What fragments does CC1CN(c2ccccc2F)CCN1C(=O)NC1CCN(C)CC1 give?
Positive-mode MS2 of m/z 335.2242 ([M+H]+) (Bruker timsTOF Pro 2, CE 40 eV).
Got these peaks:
141.103 → 100 <C7H13N2O+>
98.097 → 40 <C6H12N+>
195.130 → 17 <C11H16FN2+>
152.088 → 11 <C9H11FN+>
221.109 → 5 <C12H14FN2O+>
96.082 → 5 <C6H10N+>
138.072 → 4 <C8H9FN+>
113.072 → 4 <C5H9N2O+>
CCS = 186.3
